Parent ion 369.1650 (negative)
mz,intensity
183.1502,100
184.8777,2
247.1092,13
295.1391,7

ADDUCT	[M-H]-
FORMULA	C18H27FN2O3S
SMILES	Cc1ccc(CS(=O)(=O)N2CCCC(CNC(=O)C(C)C)C2)c(F)c1
INSTRUMENT	Bruker timsTOF Pro 2
COLLISION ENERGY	20 eV
CCS	182.9
